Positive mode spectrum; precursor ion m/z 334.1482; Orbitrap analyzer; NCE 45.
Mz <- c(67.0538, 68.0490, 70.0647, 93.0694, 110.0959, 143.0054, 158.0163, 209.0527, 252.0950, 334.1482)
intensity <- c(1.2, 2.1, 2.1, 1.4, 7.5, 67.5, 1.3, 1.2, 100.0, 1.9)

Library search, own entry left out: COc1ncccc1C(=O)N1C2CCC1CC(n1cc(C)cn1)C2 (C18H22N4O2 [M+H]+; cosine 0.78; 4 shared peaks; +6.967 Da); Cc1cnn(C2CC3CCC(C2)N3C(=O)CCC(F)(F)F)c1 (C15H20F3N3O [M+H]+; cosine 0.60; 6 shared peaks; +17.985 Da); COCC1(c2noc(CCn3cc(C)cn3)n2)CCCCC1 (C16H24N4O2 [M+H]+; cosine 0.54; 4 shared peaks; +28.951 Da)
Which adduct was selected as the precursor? [M+H]+
Which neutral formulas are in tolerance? C18H21ClFN3 (+0.4 ppm), C11H23N7OS2 (+1.1 ppm), C15H22ClF2N3O (-3.1 ppm), C14H23NO8 (-4.3 ppm), C10H19F4N5O3 (-4.4 ppm); 22 CHNOPSFCl formulas within 5 ppm
Write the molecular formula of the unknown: C18H21ClFN3
Any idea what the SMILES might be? Cc1cnn(C2CC3CCC(C2)N3Cc2c(F)cccc2Cl)c1
